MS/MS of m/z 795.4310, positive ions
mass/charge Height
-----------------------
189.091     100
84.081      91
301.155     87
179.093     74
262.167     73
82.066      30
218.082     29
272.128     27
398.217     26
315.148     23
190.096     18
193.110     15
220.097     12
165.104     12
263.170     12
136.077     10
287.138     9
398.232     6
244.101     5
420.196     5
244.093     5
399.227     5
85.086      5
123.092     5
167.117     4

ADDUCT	[2M+H]+
FORMULA	C21H27N5O3
FRAGMENTS	189.091 C12H13O2+; 179.093 C8H11N4O+; 84.081 C5H10N+
DIAGNOSTIC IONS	84.081 = tetrahydropyridinium (piperidine type)
GROUPS	amide, secondary amine, benzene ring, piperidine, pyrrolidine
SMILES	Cc1c(C(=O)N2CCCC2c2ccc3c(c2)OCCO3)nnn1C1CCNCC1
NAME	4-{4-[2-(2,3-dihydro-1,4-benzodioxin-6-yl)pyrrolidine-1-carbonyl]-5-methyl-1H-1,2,3-triazol-1-yl}piperidine
INSTRUMENT	Bruker timsTOF Pro 2
COLLISION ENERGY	60 eV
CCS	280.8
